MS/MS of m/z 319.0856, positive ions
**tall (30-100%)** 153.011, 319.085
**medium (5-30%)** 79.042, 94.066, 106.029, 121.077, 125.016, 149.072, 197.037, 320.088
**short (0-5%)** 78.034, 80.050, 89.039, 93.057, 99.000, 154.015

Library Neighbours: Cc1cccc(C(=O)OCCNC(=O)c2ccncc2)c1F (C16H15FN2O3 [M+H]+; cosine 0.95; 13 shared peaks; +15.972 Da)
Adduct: [M+H]+
Formula: C16H15ClN2O3
Groups: ester, amide, benzene ring, pyridine, aryl chloride
Smiles: Cc1cccc(C(=O)OCCNC(=O)c2ccncc2)c1Cl
Name: 2-[(pyridin-4-yl)formamido]ethyl 2-chloro-3-methylbenzoate
Instrument: Bruker timsTOF Pro 2
Collision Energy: 20/40/60 eV combined
Ccs: 176.5
